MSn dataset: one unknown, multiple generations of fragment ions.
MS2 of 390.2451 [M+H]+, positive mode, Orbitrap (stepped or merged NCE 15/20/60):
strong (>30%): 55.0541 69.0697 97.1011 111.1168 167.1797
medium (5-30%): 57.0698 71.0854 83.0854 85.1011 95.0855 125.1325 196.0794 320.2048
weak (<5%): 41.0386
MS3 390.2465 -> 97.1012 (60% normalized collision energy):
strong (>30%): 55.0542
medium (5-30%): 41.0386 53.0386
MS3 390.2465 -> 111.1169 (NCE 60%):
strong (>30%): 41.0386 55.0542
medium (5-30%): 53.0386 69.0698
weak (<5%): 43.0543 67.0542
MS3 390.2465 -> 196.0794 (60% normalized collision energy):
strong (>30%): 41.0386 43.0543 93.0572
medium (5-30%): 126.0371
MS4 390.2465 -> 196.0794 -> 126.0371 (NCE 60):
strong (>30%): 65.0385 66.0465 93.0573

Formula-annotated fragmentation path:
C23H36NO2S+ -(C16H23NO2S)-> C7H13+
C23H36NO2S+ -(C15H21NO2S)-> C8H15+
C23H36NO2S+ -(C13H22O)-> C10H14NOS+ -(C4H6O)-> C6H8NS+
Give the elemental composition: C23H35NO2S
Name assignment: Dalcetrapib
Inferred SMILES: CCC(CC)CC1(C(=O)Nc2ccccc2SC(=O)C(C)C)CCCCC1
